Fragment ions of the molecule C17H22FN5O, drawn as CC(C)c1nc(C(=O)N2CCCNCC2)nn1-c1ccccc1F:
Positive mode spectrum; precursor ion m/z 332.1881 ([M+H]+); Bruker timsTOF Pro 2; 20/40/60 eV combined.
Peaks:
(332.1892, 100) [C17H23FN5O+] (314.1790, 5) [C17H21FN5+] (289.1474, 15) [C15H18FN4O+] (275.1317, 9) [C14H16FN4O+] (232.0898, 62) [C12H11FN3O+] (231.1051, 13) [C12H12FN4+] (135.0363, 22) (83.0295, 7)
